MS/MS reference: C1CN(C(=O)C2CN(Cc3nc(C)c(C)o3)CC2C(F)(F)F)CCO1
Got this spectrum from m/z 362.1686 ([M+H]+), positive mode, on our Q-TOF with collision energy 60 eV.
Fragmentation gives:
69.0349 (4), 92.0313 (5), 100.0770 (21), 110.0608 (100), 114.0560 (4), 130.0476 (25), 136.0576 (17), 138.0525 (9), 150.0531 (49), 152.0686 (22), 180.0630 (5), 197.1092 (8), 224.0900 (7), 236.0906 (8), 265.1158 (8)
